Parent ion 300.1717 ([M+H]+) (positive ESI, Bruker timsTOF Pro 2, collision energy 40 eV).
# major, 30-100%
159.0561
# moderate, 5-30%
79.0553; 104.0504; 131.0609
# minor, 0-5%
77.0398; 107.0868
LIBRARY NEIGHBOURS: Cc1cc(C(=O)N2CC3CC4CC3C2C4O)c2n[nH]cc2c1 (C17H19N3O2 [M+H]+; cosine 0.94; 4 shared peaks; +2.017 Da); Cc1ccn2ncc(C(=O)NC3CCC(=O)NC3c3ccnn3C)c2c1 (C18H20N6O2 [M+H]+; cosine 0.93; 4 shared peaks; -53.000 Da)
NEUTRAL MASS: 299.1634
FORMULA: C17H21N3O2
FRAGMENTS: 159.0561 C9H7N2O+, 131.0609 C8H7N2+, 104.0504 C7H6N+, 79.0553 C6H7+
SMILES: Cc1cc(C(=O)N2CCC(O)C23CCCC3)c2n[nH]cc2c1
